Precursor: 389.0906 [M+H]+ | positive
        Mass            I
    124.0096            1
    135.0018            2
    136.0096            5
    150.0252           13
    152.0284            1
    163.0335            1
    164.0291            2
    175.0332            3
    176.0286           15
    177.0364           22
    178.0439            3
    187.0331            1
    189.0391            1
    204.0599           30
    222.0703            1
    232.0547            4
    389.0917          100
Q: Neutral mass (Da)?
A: 388.0828
Q: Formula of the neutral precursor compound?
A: C18H17FN4OS2
Q: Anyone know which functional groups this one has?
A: amide, thioether, benzene ring, pyrrolidine, thiophene, pyrimidine, aryl fluoride
Q: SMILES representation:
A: CSc1ccc(NC(=O)C2CCCN2c2ncnc3sccc23)cc1F
Q: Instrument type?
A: Bruker timsTOF Pro 2
Q: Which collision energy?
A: 20/40/60 eV combined
Q: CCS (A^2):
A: 195.6
